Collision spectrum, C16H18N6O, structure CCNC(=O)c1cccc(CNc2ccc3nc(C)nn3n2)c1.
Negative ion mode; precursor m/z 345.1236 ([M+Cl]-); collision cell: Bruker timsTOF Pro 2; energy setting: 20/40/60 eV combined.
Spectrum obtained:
#            Ion m/z      Abund
======================================
1            345.123      459
2            309.147      1000
3            133.052      452
CCS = 257.8
